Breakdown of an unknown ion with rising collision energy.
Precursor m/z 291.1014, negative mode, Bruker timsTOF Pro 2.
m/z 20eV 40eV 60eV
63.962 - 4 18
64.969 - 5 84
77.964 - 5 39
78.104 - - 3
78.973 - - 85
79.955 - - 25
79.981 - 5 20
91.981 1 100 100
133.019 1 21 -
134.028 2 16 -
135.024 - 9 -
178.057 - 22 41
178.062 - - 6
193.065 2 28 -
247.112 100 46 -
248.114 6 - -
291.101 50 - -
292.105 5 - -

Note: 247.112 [C10H19N2O3S-] is the top peak at low CE, replaced by 91.981 [CH2NO2S-] once the energy is high.
{"adduct": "[M-H]-", "fragments": "247.112 C10H19N2O3S-, 193.065 C6H13N2O3S-, 134.028 C4H8NO2S-, 133.019 C4H7NO2S-, 91.981 CH2NO2S-, 79.981 H2NO2S-, 79.955 O3S-, 78.973 HNO2S-", "formula": "C11H20N2O5S", "name": "1-[(2,6-dimethylmorpholin-4-yl)sulfonyl]pyrrolidine-3-carboxylic acid", "smiles": "CC1CN(S(=O)(=O)N2CCC(C(=O)O)C2)CC(C)O1"}
